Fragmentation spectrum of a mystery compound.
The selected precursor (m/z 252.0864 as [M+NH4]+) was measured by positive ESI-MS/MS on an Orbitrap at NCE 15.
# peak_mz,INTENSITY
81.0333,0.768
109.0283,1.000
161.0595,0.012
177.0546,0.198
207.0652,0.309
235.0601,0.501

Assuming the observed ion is [M+NH4]+, M is 252.0864 - 18.0338 = 234.0526 Da.
Neutral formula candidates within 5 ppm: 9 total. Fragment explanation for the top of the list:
C10H12F2O2S -0.1 ppm, 100%
C12H10O5 -1.1 ppm, 100%
C6H11N4O4P +3.3 ppm, 71%
Parsimony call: C12H10O5 (-1.1 ppm, RDBE 8) beats C10H12F2O2S, which covers the fragments equally but needs more heteroatom kinds.
Fragment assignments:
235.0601 C12H11O5+, loss of ammonia from the adduct (H3N)
207.0652 C11H11O4+, loss of CH3NO
177.0546 C10H9O3+, loss of C2H5NO2
109.0283 C6H5O2+, loss of C6H9NO3
81.0333 C5H5O+, loss of C7H9NO4
Substructures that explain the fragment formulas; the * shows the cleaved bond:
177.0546 *c1ccc(COCc2ccc(*)o2)o1
State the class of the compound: Organic oxygen compounds > Organooxygen compounds
The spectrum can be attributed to Cirsiumaldehyde, C12H10O5, C(=O)c1ccc(COCc2ccc(C=O)o2)o1.
